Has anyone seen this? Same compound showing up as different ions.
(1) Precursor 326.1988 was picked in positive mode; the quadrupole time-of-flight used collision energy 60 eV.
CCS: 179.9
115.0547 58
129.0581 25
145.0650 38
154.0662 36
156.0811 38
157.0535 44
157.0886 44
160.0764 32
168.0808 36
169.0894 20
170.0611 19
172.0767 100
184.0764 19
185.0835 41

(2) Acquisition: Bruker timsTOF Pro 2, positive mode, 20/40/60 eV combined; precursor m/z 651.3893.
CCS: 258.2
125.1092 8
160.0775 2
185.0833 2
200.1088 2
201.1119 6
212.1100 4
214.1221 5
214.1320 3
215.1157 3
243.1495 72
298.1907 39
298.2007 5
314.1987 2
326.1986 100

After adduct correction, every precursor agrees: 325.1915 from 326.1988 as [M+H]+, 325.1910 from 651.3893 as [2M+H]+.
{"formula": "C18H23N5O", "fragments": "from the [M+H]+ precursor, 172.0767 C11H10NO+, 157.0886 C11H11N+, 156.0811 C11H10N+, 154.0662 C11H8N+, 145.0650 C10H9O+", "smiles": "COc1ccc2[nH]cc(C3CCN(Cc4cnnn4C)CC3)c2c1"}
